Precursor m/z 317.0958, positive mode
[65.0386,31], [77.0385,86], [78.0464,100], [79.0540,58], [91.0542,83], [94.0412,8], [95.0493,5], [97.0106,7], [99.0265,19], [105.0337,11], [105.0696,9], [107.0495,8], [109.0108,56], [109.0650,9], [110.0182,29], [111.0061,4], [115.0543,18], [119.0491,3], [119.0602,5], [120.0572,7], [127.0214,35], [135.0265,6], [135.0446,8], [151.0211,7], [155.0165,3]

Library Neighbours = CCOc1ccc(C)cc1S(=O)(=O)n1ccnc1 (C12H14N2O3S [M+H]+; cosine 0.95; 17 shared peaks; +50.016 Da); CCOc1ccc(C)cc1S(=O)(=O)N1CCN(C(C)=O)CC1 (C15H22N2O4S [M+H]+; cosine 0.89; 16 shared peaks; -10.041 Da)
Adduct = [M+H]+
Candidate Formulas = C16H16N2O3S (+1.1 ppm), C14H18FO5P (+3.0 ppm), C10H16ClF3N4O2 (-9.1 ppm); 63 CHNOPSFCl formulas within 10 ppm
Formula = C16H16N2O3S
Precursor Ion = C16H17N2O3S+
Fragments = 91.0542 C7H7+; 78.0464 C6H6+; 77.0385 C6H5+
Diagnostic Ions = 77.0385 = phenyl
Smiles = CCOc1ccc(C)cc1S(=O)(=O)n1cnc2ccccc21
Instrument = Bruker timsTOF Pro 2
Collision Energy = 60 eV
Ccs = 166.8
